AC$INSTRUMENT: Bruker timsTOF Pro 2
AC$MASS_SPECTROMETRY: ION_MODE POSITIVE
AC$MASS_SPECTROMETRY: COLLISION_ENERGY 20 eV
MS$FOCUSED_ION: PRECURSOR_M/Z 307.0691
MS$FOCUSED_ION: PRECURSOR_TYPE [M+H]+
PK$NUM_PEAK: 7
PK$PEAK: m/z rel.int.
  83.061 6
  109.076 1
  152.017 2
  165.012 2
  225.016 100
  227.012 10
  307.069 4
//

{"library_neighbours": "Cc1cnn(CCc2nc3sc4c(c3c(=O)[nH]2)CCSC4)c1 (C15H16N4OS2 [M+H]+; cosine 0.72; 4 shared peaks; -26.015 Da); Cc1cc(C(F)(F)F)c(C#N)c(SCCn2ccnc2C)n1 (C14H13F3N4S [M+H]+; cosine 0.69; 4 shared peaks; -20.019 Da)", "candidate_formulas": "C11H15ClN2O6 (-0.1 ppm), C11H19N2O2PS2 (-2.4 ppm), C13H14N4OS2 (+3.0 ppm), C10H18ClF2O4P (+6.2 ppm), C8H12FN6O4P (-7.7 ppm); 75 CHNOPSFCl formulas within 10 ppm", "formula": "C13H14N4OS2", "fragments": "225.016 C9H9N2OS2+, 83.061 C4H7N2+", "smiles": "Cc1nccn1CCSc1nc2ccsc2c(=O)n1C"}
